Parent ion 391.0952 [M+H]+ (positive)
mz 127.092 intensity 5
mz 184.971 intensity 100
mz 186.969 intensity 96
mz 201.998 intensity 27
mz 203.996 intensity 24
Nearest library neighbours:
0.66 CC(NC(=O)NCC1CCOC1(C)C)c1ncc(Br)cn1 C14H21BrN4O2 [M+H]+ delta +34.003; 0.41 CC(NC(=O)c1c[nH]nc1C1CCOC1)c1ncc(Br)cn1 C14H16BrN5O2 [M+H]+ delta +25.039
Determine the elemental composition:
C15H21BrF2N4O
Can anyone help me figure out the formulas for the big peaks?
201.998 C6H9BrN3+, 184.971 C6H6BrN2+, 127.092 C8H12F+
Does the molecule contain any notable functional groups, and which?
urea; pyrimidine; aryl bromide
Annotation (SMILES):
CC(NC(=O)NC(C)C1CCC(F)(F)CC1)c1ncc(Br)cn1
Best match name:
3-[1-(5-bromopyrimidin-2-yl)ethyl]-1-[1-(4,4-difluorocyclohexyl)ethyl]urea
Which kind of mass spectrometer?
Bruker timsTOF Pro 2
Energy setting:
40 eV
Collision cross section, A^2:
186.1
